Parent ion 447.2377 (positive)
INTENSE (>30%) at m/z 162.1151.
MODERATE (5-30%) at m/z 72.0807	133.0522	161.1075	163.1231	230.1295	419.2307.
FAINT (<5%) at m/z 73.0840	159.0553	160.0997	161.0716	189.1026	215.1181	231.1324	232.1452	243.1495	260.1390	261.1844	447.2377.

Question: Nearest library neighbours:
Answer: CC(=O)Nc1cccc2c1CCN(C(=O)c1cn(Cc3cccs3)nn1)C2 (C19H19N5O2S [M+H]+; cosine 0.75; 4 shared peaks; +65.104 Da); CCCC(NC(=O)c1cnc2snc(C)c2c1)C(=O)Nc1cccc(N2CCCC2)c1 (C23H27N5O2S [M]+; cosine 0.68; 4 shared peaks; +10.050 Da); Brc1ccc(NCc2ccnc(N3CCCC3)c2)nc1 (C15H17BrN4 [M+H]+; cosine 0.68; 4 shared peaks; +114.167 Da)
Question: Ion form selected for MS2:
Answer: [M]+
Question: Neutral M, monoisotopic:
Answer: 447.2383
Question: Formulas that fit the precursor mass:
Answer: C24H29N7O2 (-0.1 ppm), C24H37N3OS2 (+1.0 ppm), C16H39ClN5O5P (+1.2 ppm), C26H38ClNOS (+4.4 ppm); 61 CHNOPSFCl formulas within 5 ppm
Question: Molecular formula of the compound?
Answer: C24H29N7O2
Question: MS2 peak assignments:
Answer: 163.1231 C10H15N2+, 162.1151 C10H14N2+, 72.0807 C4H10N+
Question: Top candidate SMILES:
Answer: CCCC(NC(=O)Cc1ccc(-n2cnnn2)cc1)C(=O)Nc1cccc(N2CCCC2)c1
Question: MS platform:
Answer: Orbitrap ID-X
Question: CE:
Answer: 20% (normalized)
